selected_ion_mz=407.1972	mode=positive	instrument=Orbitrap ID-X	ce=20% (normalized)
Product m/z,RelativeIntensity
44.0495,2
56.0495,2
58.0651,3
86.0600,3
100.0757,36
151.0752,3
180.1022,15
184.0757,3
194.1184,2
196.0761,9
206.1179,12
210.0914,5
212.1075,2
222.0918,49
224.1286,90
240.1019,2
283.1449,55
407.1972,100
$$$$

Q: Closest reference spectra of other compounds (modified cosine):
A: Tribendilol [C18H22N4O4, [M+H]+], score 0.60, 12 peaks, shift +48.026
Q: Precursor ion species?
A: [M+H]+
Q: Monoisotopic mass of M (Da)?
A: 406.1893
Q: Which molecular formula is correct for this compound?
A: C24H26N2O4
Q: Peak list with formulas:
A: 283.1449 C17H19N2O2+, 224.1286 C12H18NO3+, 222.0918 C15H12NO+
Q: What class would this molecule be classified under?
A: Organoheterocyclic compounds > Indoles and derivatives > Carbazoles
Q: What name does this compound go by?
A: carvedilol
Q: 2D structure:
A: COc1ccccc1OCCNCC(O)COc1cccc2[nH]c3ccccc3c12
